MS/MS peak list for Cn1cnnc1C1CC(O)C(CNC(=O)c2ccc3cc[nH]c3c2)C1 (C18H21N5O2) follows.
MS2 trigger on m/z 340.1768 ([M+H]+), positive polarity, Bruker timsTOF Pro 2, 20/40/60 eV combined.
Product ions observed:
mass = np.array([89.038,116.050,144.045,162.103,179.129,180.114,322.167,340.177])
intensity = np.array([5,48,100,6,4,3,11,36])
annotation = ["","C8H6N+","C9H6NO+","C9H12N3+","C9H15N4+","C9H14N3O+","C18H20N5O+","C18H22N5O2+"]
